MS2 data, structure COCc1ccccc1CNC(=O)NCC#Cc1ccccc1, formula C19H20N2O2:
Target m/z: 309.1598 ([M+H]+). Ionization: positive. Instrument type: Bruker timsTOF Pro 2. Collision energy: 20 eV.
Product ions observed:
105.0703:132 = C8H9+
115.0546:257 = C9H7+
120.0811:999 = C8H10N+
146.0610:168 = C9H8NO+
178.0870:80 = C10H12NO2+
277.1343:411 = C18H17N2O+
309.1613:181 = C19H21N2O2+
